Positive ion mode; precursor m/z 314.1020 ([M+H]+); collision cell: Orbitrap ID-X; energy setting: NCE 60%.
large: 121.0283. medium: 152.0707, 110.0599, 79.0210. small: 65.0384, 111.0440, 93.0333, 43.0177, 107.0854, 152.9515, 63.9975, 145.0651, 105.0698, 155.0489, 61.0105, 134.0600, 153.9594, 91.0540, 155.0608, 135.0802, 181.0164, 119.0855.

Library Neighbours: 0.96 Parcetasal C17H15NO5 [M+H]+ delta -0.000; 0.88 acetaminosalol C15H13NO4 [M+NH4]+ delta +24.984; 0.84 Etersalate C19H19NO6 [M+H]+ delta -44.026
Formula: C17H15NO5
Groups: ester, amide, benzene ring
Smiles: CC(=O)Nc1ccc(OC(=O)c2ccccc2OC(C)=O)cc1
Name: Benorilate
